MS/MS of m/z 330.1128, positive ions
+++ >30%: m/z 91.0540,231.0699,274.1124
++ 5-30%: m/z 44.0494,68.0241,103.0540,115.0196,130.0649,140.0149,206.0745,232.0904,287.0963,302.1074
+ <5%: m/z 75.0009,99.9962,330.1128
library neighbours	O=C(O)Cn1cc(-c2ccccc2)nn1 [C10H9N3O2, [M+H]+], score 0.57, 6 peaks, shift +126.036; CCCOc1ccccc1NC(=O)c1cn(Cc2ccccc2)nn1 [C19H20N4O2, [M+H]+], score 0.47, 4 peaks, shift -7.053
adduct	[M+H]+
neutral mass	329.1059
candidate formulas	C14H15N7OS (-1.1 ppm), C19H17F2NS (+1.7 ppm), C9H18F2N5O4P (-2.8 ppm); 32 CHNOPSFCl formulas within 5 ppm
formula	C14H15N7OS
fragments	232.0904 C12H14N3S+, 206.0745 C10H12N3S+, 103.0540 C8H7+, 91.0540 C7H7+, 44.0494 C2H6N+
diagnostic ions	91.0540 = benzyl/tropylium
rdbe	11
groups	amide, benzene ring
smiles	CC(C(=O)Nc1nnc(CCc2ccccc2)s1)n1cnnn1
instrument	Orbitrap ID-X
collision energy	stepped or merged NCE 15/20/60
